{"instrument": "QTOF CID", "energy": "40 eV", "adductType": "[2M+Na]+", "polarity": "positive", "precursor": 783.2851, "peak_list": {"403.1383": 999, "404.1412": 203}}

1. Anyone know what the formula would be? C20H20N4O4
2. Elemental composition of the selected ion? C40H40N8NaO8+
